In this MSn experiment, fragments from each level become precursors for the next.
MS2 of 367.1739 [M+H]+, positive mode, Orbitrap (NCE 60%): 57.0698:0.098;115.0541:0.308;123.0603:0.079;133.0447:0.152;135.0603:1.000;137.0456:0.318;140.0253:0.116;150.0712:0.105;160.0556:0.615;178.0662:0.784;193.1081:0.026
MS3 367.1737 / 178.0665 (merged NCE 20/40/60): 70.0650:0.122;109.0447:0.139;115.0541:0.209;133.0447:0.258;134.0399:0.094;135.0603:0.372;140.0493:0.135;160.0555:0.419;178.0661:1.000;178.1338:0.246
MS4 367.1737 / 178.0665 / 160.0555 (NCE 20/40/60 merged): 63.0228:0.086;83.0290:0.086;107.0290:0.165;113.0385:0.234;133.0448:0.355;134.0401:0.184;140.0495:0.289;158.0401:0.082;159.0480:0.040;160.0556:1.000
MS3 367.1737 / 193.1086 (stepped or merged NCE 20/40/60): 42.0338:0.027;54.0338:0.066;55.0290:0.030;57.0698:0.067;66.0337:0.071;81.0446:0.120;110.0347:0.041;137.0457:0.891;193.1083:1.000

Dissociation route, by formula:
C18H22F3N4O+, minus C8H13F2N3 gives C10H9FNO+, minus H2O gives C10H7FN+
C18H22F3N4O+, minus C9H9F3 gives C9H13N4O+
Question: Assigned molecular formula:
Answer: C18H21F3N4O
Question: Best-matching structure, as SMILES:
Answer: CC(C)Cn1ncc(NC(=O)N2CCc3cc(F)ccc3C2)c1C(F)F
